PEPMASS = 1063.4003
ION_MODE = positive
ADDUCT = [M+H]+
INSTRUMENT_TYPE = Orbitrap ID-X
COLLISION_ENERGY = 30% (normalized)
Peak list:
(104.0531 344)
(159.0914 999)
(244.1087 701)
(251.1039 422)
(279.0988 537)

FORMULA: C49H62N10O13S2
DIAGNOSTIC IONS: 159.0914 = tryptophan immonium
CLASS: Organic acids and derivatives > Carboxylic acids and derivatives > Amino acids, peptides, and analogues
SMILES: CSCCC(NC(=O)C(Cc1ccc(O)cc1)NC(=O)C(N)CC(=O)O)C(=O)NCC(=O)NC(Cc1c[nH]c2ccccc12)C(=O)NC(CCSC)C(=O)NC(CC(=O)O)C(=O)NC(Cc1ccccc1)C(N)=O
